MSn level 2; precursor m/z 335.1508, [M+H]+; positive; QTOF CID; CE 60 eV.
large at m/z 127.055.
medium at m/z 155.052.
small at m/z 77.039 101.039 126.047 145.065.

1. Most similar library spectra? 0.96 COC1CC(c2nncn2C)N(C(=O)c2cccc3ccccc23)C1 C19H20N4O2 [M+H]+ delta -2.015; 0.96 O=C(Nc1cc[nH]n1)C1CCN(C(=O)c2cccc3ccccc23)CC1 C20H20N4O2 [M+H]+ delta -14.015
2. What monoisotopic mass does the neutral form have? 334.1430
3. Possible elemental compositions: C19H18N4O2 (+1.6 ppm), C8H21ClF2N8O2 (-2.6 ppm), C14H26F4S2 (+6.9 ppm); 57 CHNOPSFCl formulas within 10 ppm
4. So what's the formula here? C19H18N4O2
5. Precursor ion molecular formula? C19H19N4O2+
6. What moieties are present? amide; lactam; benzene ring; pyrazole
7. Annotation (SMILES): Cn1cc(N2CCC(NC(=O)c3ccc4ccccc4c3)C2=O)cn1
